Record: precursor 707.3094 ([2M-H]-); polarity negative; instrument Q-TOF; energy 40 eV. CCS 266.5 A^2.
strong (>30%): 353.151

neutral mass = 354.1580
formula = C20H22N2O4
fragments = 353.151 C20H21N2O4-
